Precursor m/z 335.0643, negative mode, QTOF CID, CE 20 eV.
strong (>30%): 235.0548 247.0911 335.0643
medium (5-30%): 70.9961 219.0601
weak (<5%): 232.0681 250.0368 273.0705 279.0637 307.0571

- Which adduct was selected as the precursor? [M-H]-
- exact_mass_neutral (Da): 336.0715
- Anyone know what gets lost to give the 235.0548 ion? C3H4N2S
- From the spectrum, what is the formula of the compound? C14H16N4O2S2
- Predicted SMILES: CNC(=O)c1c(NC(=O)c2snnc2C)sc2c1CCCC2
